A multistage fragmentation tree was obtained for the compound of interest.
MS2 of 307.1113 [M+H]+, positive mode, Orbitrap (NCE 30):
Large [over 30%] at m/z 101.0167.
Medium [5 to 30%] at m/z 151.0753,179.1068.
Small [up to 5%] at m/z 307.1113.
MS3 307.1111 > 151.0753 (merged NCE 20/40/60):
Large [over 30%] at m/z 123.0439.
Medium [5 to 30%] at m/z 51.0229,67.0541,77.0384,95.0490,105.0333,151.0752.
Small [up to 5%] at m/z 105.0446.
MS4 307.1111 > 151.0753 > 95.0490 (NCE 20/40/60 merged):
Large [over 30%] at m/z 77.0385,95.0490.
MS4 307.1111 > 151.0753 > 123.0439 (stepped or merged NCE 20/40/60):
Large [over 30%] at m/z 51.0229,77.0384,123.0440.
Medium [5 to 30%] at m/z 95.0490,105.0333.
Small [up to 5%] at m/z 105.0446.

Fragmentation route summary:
C15H19N2O3S+ -(C6H8N2OS)-> C9H11O2+ -(C3H4O)-> C6H7O+
C15H19N2O3S+ -(C6H8N2OS)-> C9H11O2+ -(C2H4)-> C7H7O2+
1. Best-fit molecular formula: C15H18N2O3S
2. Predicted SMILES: CCOc1ccc(CC(=O)Nc2nccs2)cc1OCC
3. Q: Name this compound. 2-(3,4-diethoxyphenyl)-N-(1,3-thiazol-2-yl)acetamide
